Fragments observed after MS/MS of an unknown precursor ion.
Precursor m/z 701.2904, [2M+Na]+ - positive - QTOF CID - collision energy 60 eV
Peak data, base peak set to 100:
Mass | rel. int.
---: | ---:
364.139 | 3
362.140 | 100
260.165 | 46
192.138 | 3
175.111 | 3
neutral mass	339.1504
fragments	362.140 C17H25NNaO4S+, 260.165 C16H22NO2+, 175.111 C12H15O+
formula	C17H25NO4S
rdbe	6
groups	amide; sulfone; methoxy; benzene ring
smiles	COc1ccc2c(c1)CC(C)N(C(=O)CCCS(C)(=O)=O)C2C
name	4-methanesulfonyl-1-(6-methoxy-1,3-dimethyl-1,2,3,4-tetrahydroisoquinolin-2-yl)butan-1-one
